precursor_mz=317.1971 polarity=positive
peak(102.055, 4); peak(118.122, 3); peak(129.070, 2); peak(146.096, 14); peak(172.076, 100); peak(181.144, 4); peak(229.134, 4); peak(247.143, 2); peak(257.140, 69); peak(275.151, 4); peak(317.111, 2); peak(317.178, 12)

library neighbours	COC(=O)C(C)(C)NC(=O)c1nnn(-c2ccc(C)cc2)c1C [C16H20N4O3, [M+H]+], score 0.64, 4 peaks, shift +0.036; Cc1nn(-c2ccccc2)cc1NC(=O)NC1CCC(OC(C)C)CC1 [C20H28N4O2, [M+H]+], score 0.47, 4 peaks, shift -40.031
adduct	[M+H]+
neutral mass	316.1899
formula	C17H24N4O2
fragments	275.151 C14H19N4O2+, 257.140 C14H17N4O+, 102.055 C4H8NO2+
neutral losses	C3H6 (propene) to 275.151
groups	amide; benzene ring
smiles	Cc1ccc(-n2cc(C(=O)NCCCOC(C)C)nn2)cc1C
instrument	Orbitrap ID-X
collision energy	20% (normalized)
